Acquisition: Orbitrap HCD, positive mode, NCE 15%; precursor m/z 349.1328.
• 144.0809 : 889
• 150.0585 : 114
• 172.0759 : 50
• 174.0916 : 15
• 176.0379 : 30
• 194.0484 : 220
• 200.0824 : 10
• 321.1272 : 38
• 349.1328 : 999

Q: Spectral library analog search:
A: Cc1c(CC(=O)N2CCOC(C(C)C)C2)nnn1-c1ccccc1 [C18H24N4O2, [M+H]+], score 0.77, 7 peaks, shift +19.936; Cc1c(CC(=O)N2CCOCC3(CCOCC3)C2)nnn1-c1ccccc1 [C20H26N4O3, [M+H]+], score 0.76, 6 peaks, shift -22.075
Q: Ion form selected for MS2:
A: [M+H]+
Q: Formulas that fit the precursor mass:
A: C16H20N4O3S (-0.3 ppm), C16H26ClO4P (-0.6 ppm), C11H23F2N2O6P (-1.9 ppm), C12H24F3N2O2PS (+2.0 ppm), C15H24O7S (+3.6 ppm); 44 CHNOPSFCl formulas within 5 ppm
Q: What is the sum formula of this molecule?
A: C16H20N4O3S
Q: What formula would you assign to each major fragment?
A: 150.0585 C5H12NO2S+
Q: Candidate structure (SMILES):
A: Cc1c(CC(=O)N2CCC(S(C)(=O)=O)C2)nnn1-c1ccccc1
